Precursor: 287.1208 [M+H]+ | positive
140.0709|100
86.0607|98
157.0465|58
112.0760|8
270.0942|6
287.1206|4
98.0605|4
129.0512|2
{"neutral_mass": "286.1129", "formula": "C13H16F2N2O3", "name": "4-[2-(3,4-difluorophenoxy)propanamido]butanamide", "smiles": "CC(Oc1ccc(F)c(F)c1)C(=O)NCCCC(N)=O", "instrument": "Bruker timsTOF Pro 2", "collision_energy": "20 eV", "ccs": "165.8"}
